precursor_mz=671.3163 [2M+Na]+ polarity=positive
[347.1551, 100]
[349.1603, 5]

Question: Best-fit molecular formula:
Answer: C17H22F2N2O2
Question: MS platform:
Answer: Bruker timsTOF Pro 2
Question: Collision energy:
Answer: 20 eV
Question: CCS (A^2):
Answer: 234.9
